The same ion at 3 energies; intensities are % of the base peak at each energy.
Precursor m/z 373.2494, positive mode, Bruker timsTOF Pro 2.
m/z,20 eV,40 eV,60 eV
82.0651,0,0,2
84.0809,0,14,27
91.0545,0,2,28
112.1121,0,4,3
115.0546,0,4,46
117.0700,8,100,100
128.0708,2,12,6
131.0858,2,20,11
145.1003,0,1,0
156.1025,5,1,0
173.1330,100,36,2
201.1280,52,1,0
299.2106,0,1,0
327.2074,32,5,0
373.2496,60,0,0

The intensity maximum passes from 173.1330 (C13H17+) at low energy to 117.0700 (C9H9+) at high energy.
adduct	[M+H]+
formula	C22H32N2O3
smiles	C1CC1(C(=O)NC1CCN(C(=O)OCC)CC1)c1ccc(C(C)(C)C)cc1
name	ethyl 4-[1-(4-tert-butylphenyl)cyclopropaneamido]piperidine-1-carboxylate
